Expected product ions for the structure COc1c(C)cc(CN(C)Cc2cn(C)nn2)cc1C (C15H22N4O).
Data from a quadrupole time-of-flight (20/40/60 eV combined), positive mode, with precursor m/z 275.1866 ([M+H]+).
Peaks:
Large [> 30 %]	149.0969 [C10H13O+]
Medium [5–30 %]	105.0705 [C8H9+]; 91.0549 [C7H7+]; 134.0731; 106.0780 [C8H10+]
Small [≤ 5 %]	79.0550; 77.0395 [C6H5+]
